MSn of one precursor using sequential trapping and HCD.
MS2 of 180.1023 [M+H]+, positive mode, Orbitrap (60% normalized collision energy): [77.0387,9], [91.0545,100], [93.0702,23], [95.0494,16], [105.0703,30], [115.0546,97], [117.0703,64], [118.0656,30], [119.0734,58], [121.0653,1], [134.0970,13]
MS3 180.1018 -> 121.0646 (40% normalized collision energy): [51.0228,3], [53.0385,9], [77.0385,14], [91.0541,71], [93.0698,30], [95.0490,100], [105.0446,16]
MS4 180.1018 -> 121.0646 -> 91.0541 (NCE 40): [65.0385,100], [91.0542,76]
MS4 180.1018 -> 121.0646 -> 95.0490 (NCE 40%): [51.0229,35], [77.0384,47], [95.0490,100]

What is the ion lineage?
C10H14NO2+ -(C2H5NO)-> C8H9O+ -(CH2O)-> C7H7+
C10H14NO2+ -(C2H5NO)-> C8H9O+ -(C2H2)-> C6H7O+
Question: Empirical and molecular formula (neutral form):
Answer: C10H13NO2
Question: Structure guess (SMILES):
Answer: Cc1ccccc1CC(N)C(=O)O
